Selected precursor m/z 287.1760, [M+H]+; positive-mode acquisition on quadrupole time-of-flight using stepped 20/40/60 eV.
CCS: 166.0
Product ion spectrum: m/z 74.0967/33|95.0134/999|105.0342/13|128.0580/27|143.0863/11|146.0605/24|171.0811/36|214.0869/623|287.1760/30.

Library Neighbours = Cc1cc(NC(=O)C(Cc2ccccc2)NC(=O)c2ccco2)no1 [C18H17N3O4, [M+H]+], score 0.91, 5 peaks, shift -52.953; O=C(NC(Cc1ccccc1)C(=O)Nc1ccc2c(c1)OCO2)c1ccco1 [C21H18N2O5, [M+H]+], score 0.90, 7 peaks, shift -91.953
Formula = C17H22N2O2
Neutral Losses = C4H11N (diethylamine) to 214.0869
Smiles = CCN(CC)C(CNC(=O)c1ccco1)c1ccccc1
Name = N-[2-(diethylamino)-2-phenylethyl]furan-2-carboxamide
